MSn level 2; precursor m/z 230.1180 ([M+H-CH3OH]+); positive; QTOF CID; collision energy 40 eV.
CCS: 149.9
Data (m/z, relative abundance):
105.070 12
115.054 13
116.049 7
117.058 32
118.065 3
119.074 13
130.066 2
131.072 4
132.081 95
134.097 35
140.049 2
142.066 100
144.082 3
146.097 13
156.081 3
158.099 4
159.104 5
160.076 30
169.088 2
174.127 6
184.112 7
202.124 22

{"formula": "C15H19NO3", "groups": "ester; amide; methoxy; benzene ring", "smiles": "COC(=O)CCCC(=O)N1CCc2cc(C)ccc21"}
